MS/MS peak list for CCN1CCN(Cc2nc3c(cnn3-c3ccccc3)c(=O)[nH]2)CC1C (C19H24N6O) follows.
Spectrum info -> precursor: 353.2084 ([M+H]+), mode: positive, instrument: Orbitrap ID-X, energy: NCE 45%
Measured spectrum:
mz,intensity,formula
58.0649,4,C3H8N+
70.0651,46,C4H8N+
72.0807,10,C4H10N+
84.0808,12,C5H10N+
86.0964,4,C5H12N+
98.0965,21,C6H12N+
103.0538,38,
112.0996,6,C6H12N2+
125.1071,2,C7H13N2+
126.1153,64,C7H14N2+
132.0804,3,
135.0913,12,
141.0506,4,
141.1388,100,C8H17N2+
146.0596,7,
158.0596,21,
225.0770,3,C12H9N4O+
268.1201,3,C14H14N5O+
